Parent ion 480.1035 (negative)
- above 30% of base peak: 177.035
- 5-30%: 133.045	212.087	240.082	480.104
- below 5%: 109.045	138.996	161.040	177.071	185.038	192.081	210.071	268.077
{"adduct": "[M-H]-", "neutral_mass": "481.1108", "formula": "C24H20FN3O5S", "smiles": "CCOC(=O)c1sc(N2C(=O)C(=O)C(=C(O)c3ccc(C)c(F)c3)C2c2cccnc2)nc1C", "instrument": "Orbitrap ID-X", "collision_energy": "NCE 20/45/60 merged"}
